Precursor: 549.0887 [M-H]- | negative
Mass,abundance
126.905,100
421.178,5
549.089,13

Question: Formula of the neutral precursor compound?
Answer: C25H23IN6O
Question: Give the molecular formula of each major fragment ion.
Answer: 421.178 C25H21N6O-, 126.905 I-
Question: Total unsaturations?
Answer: 17
Question: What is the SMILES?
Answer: c1cc(-c2nc3ccc(N4CCN(C)CC4)cc3[nH]2)cc2[nH]c(-c3ccc(O)c(I)c3)nc12
Question: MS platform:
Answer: Orbitrap ID-X
Question: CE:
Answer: NCE 45%
